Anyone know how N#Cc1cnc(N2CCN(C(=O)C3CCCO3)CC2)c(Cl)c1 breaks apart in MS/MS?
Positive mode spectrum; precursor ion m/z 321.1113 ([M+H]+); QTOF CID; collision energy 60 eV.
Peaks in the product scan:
high [over 30%]: [71.0492 [C4H7O+]; 153.0218 [C7H6ClN2+]; 180.0316 [C8H7ClN3+]]
mid [5 to 30%]: [91.0534; 136.9911 [C6H2ClN2+]; 144.0561 [C8H6N3+]; 146.0729; 147.0762; 154.0161 [C6H5ClN3+]; 161.0960]
